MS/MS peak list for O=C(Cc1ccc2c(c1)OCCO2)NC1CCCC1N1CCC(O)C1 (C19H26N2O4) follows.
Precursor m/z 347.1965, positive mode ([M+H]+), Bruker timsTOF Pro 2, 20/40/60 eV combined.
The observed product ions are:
strong (>30%): 84.081 149.060 260.129 347.197
medium (5-30%): 194.081
CCS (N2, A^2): 187.7
